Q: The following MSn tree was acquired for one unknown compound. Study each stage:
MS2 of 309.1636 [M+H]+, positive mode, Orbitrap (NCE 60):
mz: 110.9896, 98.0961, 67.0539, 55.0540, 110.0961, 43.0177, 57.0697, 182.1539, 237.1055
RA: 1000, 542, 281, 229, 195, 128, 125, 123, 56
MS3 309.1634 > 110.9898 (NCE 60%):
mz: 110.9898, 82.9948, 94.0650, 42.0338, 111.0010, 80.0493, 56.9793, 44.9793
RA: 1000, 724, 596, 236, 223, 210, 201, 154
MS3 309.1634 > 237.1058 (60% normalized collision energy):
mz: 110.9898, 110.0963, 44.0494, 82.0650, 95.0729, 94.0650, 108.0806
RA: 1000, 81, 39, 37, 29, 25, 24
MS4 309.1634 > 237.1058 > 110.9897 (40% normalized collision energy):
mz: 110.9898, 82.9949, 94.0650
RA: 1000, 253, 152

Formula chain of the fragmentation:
C16H25N2O2S+ -(C11H22N2O)-> C5H3OS+
C16H25N2O2S+ -(C4H8O)-> C12H17N2OS+ -(C7H14N2)-> C5H3OS+
Predicted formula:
C16H24N2O2S
Resolved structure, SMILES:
O=C(NCC1CCN(C2CCOCC2)CC1)c1cccs1
